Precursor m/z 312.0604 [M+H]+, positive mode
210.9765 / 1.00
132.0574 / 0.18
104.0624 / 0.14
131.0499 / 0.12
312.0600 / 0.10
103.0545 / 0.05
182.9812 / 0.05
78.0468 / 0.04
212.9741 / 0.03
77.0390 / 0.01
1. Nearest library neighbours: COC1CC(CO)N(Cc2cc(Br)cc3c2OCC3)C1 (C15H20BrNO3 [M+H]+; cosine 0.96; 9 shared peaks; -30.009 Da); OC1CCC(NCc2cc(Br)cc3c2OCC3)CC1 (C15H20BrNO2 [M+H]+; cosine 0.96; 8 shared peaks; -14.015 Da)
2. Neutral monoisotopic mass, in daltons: 311.0521
3. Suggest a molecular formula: C14H18BrNO2
4. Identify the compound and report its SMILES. O1CCc2cc(Br)cc(CNC3CCCC3O)c21
5. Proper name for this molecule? 2-{[(5-bromo-2,3-dihydro-1-benzofuran-7-yl)methyl]amino}cyclopentan-1-ol
6. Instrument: Bruker timsTOF Pro 2
7. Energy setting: 20/40/60 eV combined
8. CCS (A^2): 165.5
